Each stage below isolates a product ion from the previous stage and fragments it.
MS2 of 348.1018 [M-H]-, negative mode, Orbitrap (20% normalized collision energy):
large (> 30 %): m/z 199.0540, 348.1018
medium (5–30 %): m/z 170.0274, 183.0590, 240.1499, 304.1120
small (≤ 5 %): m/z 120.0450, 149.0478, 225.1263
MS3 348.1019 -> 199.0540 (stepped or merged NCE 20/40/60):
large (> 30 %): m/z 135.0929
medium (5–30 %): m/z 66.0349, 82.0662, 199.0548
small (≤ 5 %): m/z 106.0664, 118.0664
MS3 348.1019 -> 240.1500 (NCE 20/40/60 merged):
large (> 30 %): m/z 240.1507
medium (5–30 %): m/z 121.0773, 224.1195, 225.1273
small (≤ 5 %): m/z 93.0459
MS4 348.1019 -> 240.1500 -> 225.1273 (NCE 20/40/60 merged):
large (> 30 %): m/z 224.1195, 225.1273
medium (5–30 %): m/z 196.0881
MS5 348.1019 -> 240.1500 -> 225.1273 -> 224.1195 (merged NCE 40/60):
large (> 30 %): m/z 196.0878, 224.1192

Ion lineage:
C16H18N3O4S- -(C8H7NO2)-> C8H11N2O2S-
1. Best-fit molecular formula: C16H19N3O4S
2. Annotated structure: CN(c1ccc(C(=O)O)cc1)S(=O)(=O)c1c2c(nn1C)CCCC2
